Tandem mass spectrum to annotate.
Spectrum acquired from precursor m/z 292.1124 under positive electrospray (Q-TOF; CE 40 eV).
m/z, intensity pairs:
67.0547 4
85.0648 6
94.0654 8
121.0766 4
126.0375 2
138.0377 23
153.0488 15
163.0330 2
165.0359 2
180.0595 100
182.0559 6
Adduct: [M+H]+
Formula: C14H17N3O2S
Smiles: Cn1cccc1-c1csc(NC(=O)C2CCOCC2)n1
Name: N-[4-(1-methyl-1H-pyrrol-2-yl)-1,3-thiazol-2-yl]oxane-4-carboxamide
